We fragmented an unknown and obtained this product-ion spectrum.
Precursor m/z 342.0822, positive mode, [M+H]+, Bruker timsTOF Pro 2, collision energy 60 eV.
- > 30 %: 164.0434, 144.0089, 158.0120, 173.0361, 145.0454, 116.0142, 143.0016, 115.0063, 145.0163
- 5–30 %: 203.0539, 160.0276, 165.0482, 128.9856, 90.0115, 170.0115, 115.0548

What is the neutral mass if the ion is [M+H]+? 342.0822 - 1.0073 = 341.0749 Da.
formula_candidates=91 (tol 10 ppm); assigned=C15H14ClF2N3O2; error=+1.9 ppm; rdbe=9
Explaining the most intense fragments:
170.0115 C6H5ClN3O+, loss of C9H10F2O
160.0276 C5H7ClN3O+, loss of C10H8F2O
158.0120 C5H5ClN3O+, loss of C10H10F2O
145.0163 C5H6ClN2O+, loss of C10H9F2NO
115.0063 C4H4ClN2+, loss of C11H11F2NO2
Fragment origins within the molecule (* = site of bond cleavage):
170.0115 *CN(*)c1nc(OC)ncc1Cl
160.0276 *N(*)c1nc(OC)ncc1Cl
158.0120 *N(*)c1nc(OC)ncc1Cl
145.0163 *c1nc(OC)ncc1Cl
Our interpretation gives 1-(5-chloro-2-methoxypyrimidin-4-yl)-5-(3,4-difluorophenyl)pyrrolidin-3-ol (C15H14ClF2N3O2): COc1ncc(Cl)c(N2CC(O)CC2c2ccc(F)c(F)c2)n1
